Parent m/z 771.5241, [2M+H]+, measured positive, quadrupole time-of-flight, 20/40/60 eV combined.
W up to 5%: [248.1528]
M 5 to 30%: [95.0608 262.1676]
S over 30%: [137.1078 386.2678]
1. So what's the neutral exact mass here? 385.2590
2. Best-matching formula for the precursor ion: C40H63N14O2+
3. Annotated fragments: 386.2678 C20H32N7O+, 137.1078 C8H13N2+, 95.0608 C5H7N2+
4. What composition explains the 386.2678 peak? C20H32N7O+
5. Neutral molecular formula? C20H31N7O
6. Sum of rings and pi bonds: 9
7. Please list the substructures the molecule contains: amide, secondary amine, aniline nitrogen, pyrrolidine, pyrazole, pyrimidine
8. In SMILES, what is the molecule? c1(C)nn(C(C)C)cc1CNC1CCN(c2nc(C(=O)NC)nc(C)c2C)C1
